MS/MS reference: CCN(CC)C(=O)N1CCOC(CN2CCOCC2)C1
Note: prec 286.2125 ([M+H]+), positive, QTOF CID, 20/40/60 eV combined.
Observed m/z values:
72.044 = 20 [C3H6NO+] | 100.076 = 65 [C5H10NO+] | 199.145 = 31 [C10H19N2O2+] | 213.124 = 21 [C10H17N2O3+] | 286.213 = 100 [C14H28N3O3+]
